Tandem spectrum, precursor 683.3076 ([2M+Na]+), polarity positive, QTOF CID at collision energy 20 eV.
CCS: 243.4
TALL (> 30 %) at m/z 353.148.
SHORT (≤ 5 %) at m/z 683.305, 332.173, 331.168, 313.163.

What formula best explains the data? C18H22N2O4
